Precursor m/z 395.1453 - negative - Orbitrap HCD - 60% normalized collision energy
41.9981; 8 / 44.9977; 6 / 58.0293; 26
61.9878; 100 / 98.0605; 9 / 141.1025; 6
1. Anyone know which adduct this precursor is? [M-H]-
2. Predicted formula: C17H19F3N6O2
3. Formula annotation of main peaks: 98.0605 C5H8NO-, 58.0293 C2H4NO-, 41.9981 CNO-
4. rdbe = 10
5. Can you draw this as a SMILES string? CC(=O)N1CCN(C(=O)Nc2ccn(-c3ncccc3C(F)(F)F)n2)C(C)C1
